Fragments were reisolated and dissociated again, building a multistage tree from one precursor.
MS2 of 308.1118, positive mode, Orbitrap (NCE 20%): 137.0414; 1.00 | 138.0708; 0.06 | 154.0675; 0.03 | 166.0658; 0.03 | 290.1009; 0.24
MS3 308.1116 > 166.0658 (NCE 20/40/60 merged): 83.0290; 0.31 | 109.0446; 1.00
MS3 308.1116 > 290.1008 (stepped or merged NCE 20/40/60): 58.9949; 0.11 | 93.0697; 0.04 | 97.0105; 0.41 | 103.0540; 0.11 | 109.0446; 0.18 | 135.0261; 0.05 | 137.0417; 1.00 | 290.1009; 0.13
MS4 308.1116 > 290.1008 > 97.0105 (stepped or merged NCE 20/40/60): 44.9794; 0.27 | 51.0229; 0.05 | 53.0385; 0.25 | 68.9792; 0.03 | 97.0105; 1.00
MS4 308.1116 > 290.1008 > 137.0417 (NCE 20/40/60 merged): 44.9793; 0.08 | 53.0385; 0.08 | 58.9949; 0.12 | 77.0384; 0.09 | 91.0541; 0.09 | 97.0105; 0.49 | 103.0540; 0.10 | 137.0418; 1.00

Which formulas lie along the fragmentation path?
C16H19FNO2S+ -(C7H10OS)-> C9H9FNO+
C16H19FNO2S+ -(H2O)-> C16H17FNOS+ -(C11H12FNO)-> C5H5S+
C16H19FNO2S+ -(H2O)-> C16H17FNOS+ -(C8H8FNO)-> C8H9S+
ADDUCT	[M+H]+
FORMULA	C16H18FNO2S
SMILES	CC(O)(CNC(=O)Cc1ccc(F)cc1)Cc1ccsc1
